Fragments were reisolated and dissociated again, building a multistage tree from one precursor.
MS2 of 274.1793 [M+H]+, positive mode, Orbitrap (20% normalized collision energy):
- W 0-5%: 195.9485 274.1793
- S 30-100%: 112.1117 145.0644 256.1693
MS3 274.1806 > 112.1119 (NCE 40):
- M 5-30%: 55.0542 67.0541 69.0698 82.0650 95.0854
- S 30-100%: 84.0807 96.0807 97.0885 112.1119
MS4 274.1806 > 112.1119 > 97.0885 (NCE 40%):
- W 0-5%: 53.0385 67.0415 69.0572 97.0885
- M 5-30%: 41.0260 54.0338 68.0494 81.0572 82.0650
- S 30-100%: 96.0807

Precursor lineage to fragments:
C17H24NO2+ -(C10H10O2)-> C7H14N+ -(CH3)-> C6H11N+
Formula	C17H23NO2
Smiles	CC(C)(O)C1CCCN1C(=O)C1CC1c1ccccc1
